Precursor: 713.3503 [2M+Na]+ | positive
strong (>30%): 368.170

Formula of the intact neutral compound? C17H23N5O3. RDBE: 9. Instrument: Bruker timsTOF Pro 2. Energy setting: 40 eV. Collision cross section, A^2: 264.2.
